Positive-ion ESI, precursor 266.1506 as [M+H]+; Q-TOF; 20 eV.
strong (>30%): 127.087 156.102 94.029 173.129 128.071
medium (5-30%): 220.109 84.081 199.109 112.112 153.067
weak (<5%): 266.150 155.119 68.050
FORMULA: C13H19N3O3
GROUPS: amide; carbamate; piperidine
SMILES: CCOC(=O)N1CCC(NC(=O)c2ccc[nH]2)CC1
